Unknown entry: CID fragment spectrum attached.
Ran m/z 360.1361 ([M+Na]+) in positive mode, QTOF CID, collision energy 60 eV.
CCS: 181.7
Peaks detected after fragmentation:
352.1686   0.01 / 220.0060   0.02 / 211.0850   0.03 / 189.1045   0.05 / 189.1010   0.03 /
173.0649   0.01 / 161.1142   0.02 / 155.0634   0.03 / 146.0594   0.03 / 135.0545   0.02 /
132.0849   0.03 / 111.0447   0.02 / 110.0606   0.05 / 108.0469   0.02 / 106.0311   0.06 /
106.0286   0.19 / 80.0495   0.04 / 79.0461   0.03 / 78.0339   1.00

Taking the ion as [M+Na]+, the neutral mass is 360.1361 - 22.9892 = 337.1469 Da.
Within 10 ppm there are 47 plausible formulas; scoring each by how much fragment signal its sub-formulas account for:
C11H18F3N7O2 -1.6 ppm, 94%
C16H23N3O3S +2.6 ppm, 99%
C14H20FN7S -4.8 ppm, 98%
C10H24N7O2PS +5.6 ppm, 99%
Rather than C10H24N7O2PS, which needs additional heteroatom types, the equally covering C16H23N3O3S is selected (+2.6 ppm, RDBE 7).
With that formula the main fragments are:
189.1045 C8H17N2OS+, loss of C8H6NNaO2
132.0849 C6H14NS+, loss of C10H9N2NaO3
110.0606 C6H8NO+, loss of C10H15N2NaO2S
106.0311 C3H8NOS+, loss of C13H15N2NaO2
106.0286 C6H4NO+, loss of C10H19N2NaO2S
80.0495 C5H6N+, loss of C11H17N2NaO3S
78.0339 C5H4N+, loss of C11H19N2NaO3S
Cleavage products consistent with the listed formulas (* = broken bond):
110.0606 *C(=O)N1CCCC(*)C1
106.0286 *C(=O)c1ccccn1
80.0495 *c1ccccn1
78.0339 *c1ccccn1
The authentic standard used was N-cyclopentyl-1-(pyridine-2-carbonyl)piperidine-3-sulfonamide, C16H23N3O3S, SMILES O=C(c1ccccn1)N1CCCC(S(=O)(=O)NC2CCCC2)C1.
